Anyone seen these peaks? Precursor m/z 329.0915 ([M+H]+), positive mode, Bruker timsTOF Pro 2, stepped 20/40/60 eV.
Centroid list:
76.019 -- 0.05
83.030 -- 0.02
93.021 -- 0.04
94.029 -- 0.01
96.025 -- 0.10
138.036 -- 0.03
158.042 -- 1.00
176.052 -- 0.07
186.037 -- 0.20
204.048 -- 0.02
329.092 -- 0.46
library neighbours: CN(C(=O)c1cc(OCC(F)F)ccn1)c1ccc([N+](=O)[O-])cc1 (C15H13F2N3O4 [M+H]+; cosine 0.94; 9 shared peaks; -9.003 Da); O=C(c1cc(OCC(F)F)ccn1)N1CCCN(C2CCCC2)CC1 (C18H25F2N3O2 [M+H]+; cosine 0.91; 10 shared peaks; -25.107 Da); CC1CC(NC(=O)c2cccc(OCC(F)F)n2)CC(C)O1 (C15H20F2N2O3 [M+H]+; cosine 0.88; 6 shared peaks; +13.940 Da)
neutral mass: 328.0835
formula: C15H12F4N2O2
fragments: 186.037 C8H6F2NO2+, 93.021 C5H3NO+
groups: amide; benzene ring; pyridine; aryl fluoride
smiles: O(CC(F)F)c1ccnc(C(=O)N(C)c2ccc(F)c(F)c2)c1
